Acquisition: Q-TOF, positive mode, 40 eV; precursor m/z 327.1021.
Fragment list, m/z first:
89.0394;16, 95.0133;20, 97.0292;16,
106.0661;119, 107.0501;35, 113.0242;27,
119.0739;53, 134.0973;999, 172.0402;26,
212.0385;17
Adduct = [M+H]+
Formula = C14H18N2O5S
Smiles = CCNS(=O)(=O)c1ccc(CNC(=O)C2(C(=O)O)CC2)cc1
